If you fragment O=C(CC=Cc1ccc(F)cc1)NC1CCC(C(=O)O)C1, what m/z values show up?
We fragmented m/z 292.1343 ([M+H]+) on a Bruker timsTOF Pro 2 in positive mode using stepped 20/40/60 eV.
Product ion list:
m/z 109.0452, 13 / 112.0761, 100 / 115.0548, 24 / 130.0867, 13 / 133.0454, 14 / 135.0610, 50 / 145.0455, 11 / 163.0559, 16 / 180.0827, 5 / 246.1296, 3 / 274.1242, 27 / 292.1351, 21.
